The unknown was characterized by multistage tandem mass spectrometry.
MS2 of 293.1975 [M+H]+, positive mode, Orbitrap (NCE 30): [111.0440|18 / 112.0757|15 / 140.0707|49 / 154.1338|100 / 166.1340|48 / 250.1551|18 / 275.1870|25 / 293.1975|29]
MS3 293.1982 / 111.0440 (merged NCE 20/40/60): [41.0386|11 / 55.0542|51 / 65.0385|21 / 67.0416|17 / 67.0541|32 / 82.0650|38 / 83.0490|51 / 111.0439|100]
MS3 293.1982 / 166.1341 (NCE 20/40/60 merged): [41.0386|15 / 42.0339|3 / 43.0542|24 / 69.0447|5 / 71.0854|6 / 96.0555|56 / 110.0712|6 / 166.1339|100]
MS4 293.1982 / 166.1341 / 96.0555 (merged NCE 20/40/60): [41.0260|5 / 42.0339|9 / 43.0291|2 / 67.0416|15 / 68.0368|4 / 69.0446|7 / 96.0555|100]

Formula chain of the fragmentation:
C15H25N4O2+, minus C9H18N4 gives C6H7O2+
C15H25N4O2+, minus C6H9NO2 gives C9H16N3+, minus C5H10 gives C4H6N3+
{"formula": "C15H24N4O2", "smiles": "CC(C)CCn1ccc(NC(=O)C23CNCC2COC3)n1"}
